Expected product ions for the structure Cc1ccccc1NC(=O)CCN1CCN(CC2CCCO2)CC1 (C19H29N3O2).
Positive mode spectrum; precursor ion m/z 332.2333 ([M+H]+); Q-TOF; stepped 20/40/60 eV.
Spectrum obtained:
strong (>30%): 98.084 [C5H10N2+]	183.150 [C10H19N2O+]	332.234 [C19H30N3O2+]
medium (5-30%): 70.065 [C4H8N+]	83.060 [C4H7N2+]	97.076 [C5H9N2+]	113.108 [C6H13N2+]	140.107 [C8H14NO+]	168.126 [C9H16N2O+]	171.150 [C9H19N2O+]
weak (<5%): 71.049 [C4H7O+]	124.100 [C7H12N2+]	162.092 [C10H12NO+]
